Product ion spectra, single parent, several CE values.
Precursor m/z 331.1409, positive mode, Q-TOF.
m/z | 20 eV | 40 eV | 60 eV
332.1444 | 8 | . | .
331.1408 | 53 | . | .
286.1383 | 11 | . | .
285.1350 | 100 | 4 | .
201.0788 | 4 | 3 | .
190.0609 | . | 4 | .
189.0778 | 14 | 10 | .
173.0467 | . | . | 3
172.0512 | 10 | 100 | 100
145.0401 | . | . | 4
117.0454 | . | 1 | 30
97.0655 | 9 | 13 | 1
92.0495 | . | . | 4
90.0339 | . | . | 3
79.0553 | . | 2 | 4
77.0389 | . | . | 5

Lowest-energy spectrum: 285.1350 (C15H17N4O2+) on top. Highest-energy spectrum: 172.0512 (C9H6N3O+) on top.
Q: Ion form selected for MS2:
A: [M+H]+
Q: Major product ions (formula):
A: 285.1350 C15H17N4O2+, 189.0778 C9H9N4O+, 172.0512 C9H6N3O+, 97.0655 C6H9O+
Q: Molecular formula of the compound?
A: C16H18N4O4
Q: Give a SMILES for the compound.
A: O=C(NC(C(=O)O)C1CCCOC1)c1ncn(-c2ccccc2)n1
